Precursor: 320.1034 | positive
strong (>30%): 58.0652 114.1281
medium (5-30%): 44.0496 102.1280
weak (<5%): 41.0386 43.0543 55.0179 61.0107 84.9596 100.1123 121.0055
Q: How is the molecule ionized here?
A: [M+H]+
Q: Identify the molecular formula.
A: C9H23NO7P2
Q: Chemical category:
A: Organic acids and derivatives > Organic phosphonic acids and derivatives > Bisphosphonates
Q: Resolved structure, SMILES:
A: CCCCCN(C)CCC(O)(P(=O)(O)O)P(=O)(O)O
Q: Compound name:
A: Ibandronic Acid
Q: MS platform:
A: Orbitrap ID-X
Q: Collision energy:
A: 60% (normalized)
